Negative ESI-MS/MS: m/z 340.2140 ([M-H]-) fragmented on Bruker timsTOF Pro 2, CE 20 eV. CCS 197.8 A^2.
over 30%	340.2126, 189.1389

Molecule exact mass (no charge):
341.2216
Elemental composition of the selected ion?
C19H26N5O-
Give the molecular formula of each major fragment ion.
189.1389 C12H17N2-
Ion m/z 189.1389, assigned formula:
C12H17N2-
The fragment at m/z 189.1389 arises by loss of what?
C7H9N3O
Empirical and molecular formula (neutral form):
C19H27N5O
Determine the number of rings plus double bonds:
9
Groups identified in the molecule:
aniline nitrogen; urea; benzene ring; piperazine; pyrazole
Structure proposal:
CCc1nn(C)cc1NC(=O)N1CCN(c2cc(C)ccc2C)CC1
